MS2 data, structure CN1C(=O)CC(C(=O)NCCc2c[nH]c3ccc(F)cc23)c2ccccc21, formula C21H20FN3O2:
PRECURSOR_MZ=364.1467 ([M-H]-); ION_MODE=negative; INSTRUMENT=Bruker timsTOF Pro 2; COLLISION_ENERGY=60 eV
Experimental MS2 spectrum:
{"peakList": {"103.056": 4.4, "116.050": 3.3, "128.051": 9.7, "130.066": 100.0, "132.082": 10.6, "134.040": 3.7, "144.045": 3.2, "145.052": 4.0, "158.061": 46.0, "160.056": 5.6, "160.076": 17.0, "177.082": 2.5}}
Ion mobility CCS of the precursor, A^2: 177.8
